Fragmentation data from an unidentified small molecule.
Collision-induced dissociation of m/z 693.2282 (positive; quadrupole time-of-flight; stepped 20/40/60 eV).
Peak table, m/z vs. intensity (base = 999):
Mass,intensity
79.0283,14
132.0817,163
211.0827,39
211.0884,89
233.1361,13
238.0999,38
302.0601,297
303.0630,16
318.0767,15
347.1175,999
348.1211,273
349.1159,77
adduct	[2M+H]+
formula	C16H18N4O3S
smiles	CN(C)S(=O)(=O)c1ccc2c(c1)N(C(=O)c1cnccn1)CCC2
